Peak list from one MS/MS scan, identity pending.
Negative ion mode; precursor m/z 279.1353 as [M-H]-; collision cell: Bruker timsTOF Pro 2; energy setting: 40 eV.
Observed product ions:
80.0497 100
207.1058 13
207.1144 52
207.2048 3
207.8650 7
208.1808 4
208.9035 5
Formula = C14H20N2O4
Smiles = O=C(c1cccn1C)N(CCC(=O)O)C1CCOCC1
